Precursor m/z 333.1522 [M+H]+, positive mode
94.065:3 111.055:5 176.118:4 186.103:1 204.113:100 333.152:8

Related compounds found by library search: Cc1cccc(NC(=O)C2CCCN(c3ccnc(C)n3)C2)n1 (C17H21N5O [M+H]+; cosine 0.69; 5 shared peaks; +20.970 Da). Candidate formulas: C17H18F2N4O (+0.2 ppm), C19H22ClFN2 (-1.9 ppm), C12H16N10O2 (-2.5 ppm), C14H19F3N4O2 (-3.3 ppm), C9H25N4O7P (-3.5 ppm); 27 CHNOPSFCl formulas within 5 ppm. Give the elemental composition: C17H18F2N4O. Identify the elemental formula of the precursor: C17H19F2N4O+. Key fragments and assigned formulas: 204.113 C11H14N3O+, 176.118 C10H14N3+. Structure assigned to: N-(2,4-difluorophenyl)-1-(6-methylpyridazin-3-yl)piperidine-3-carboxamide. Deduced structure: C1CCN(c2ccc(C)nn2)CC1C(=O)Nc1ccc(F)cc1F. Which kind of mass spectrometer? Orbitrap ID-X. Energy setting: NCE 30.
